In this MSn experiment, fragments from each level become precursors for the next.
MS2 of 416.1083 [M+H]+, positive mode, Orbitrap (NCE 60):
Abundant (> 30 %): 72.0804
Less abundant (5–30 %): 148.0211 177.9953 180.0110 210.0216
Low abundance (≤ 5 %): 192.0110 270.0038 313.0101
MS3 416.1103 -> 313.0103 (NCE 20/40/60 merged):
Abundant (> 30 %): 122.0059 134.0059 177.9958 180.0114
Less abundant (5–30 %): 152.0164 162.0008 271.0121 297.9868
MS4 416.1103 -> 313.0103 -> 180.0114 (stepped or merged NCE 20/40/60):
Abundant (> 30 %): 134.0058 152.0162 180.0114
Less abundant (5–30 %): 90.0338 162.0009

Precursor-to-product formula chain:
C20H22N3O3S2+ -(C5H13NO)-> C15H9N2O2S2+ -(C7H3NS)-> C8H6NO2S+
- Suggest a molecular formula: C20H21N3O3S2
- Structure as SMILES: c1cccc2sc(C(=O)Nc3sc4c(c3C(=O)OC)CCN(C(C)C)C4)nc12
